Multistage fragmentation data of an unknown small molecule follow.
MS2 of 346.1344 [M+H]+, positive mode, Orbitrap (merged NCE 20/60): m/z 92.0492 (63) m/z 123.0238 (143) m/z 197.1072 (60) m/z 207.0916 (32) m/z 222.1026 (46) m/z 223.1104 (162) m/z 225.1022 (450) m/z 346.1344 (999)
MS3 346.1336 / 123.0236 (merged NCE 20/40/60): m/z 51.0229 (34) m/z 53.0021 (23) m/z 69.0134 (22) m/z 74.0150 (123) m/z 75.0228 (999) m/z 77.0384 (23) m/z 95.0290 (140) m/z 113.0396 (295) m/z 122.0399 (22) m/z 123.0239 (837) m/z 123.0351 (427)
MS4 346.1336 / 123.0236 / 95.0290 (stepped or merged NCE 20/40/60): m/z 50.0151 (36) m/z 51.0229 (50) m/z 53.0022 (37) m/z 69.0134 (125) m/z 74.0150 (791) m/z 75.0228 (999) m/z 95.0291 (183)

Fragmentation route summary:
C21H17FN3O+, minus C14H13N3 gives C7H4FO+, minus CO gives C6H4F+
{"formula": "C21H16FN3O", "smiles": "Cc1cc(-c2nc3ccccc3[nH]2)ccc1NC(=O)c1ccccc1F"}
